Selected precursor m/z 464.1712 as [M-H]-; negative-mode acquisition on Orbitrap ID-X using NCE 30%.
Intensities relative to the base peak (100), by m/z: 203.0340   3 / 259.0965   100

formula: C26H27NO7
smiles: Cc1cc(=O)oc2c3c(cc(OCC(=O)NC(Cc4ccccc4)C(=O)O)c12)OC(C)(C)CC3
